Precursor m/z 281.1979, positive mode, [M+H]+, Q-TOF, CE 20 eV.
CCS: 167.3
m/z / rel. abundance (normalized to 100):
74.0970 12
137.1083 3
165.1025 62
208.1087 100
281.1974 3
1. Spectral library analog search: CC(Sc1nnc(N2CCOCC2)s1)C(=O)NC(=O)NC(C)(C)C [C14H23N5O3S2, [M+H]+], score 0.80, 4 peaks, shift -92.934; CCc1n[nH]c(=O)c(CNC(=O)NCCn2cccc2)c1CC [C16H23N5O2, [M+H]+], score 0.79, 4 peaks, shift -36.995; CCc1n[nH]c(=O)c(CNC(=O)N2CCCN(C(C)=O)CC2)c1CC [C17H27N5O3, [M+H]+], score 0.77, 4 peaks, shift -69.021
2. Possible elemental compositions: C14H24N4O2 (+2.5 ppm), C13H29ClN2O2 (-4.0 ppm), C11H28N4O2S (-9.5 ppm); 7 CHNOPSFCl formulas within 10 ppm
3. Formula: C14H24N4O2
4. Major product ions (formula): 208.1087 C10H14N3O2+, 165.1025 C9H13N2O+, 74.0970 C4H12N+
5. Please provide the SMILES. CCc1n[nH]c(=O)c(CNC(=O)N(CC)CC)c1CC
